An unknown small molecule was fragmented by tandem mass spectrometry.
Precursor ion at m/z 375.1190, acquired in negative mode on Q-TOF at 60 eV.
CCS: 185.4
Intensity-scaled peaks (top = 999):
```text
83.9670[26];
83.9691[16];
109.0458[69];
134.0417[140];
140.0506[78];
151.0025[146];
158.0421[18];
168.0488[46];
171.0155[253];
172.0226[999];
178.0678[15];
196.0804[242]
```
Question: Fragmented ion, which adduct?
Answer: [M-H]-
Question: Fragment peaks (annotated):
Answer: 172.0226 C10H6NS-; 109.0458 C7H6F-
Question: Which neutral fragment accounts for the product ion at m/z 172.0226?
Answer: C9H14FNO3
Question: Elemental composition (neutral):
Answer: C19H21FN2O3S
Question: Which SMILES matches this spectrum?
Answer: O=C(O)CCC1CCCCN1C(=O)c1csc(Cc2ccccc2F)n1
